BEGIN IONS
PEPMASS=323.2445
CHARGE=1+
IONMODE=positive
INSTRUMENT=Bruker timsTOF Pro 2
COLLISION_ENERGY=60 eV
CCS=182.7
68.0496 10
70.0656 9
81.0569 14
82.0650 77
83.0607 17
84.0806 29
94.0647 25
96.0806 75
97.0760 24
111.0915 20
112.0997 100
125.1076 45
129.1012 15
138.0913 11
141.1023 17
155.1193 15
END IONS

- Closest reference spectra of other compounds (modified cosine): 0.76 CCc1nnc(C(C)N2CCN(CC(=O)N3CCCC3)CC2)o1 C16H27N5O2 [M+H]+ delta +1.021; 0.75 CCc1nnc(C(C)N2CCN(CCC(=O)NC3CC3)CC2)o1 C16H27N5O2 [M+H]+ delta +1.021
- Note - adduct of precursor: [M+H]+
- Possible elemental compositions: C17H30N4O2 (+1.1 ppm), C15H35N2O3P (-4.1 ppm), C16H35ClN2O2 (-4.6 ppm); 12 CHNOPSFCl formulas within 10 ppm
- Which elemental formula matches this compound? C17H30N4O2
- Note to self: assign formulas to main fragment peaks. 125.1076 C7H13N2+, 112.0997 C6H12N2+, 111.0915 C6H11N2+, 97.0760 C5H9N2+, 96.0806 C6H10N+, 94.0647 C6H8N+, 84.0806 C5H10N+, 82.0650 C5H8N+
- Substance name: 2-{4-[(5-tert-butyl-1,3-oxazol-2-yl)methyl]-1,4-diazepan-1-yl}-N,N-dimethylacetamide
- Canonical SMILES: CN(C)C(=O)CN1CCCN(Cc2ncc(C(C)(C)C)o2)CC1
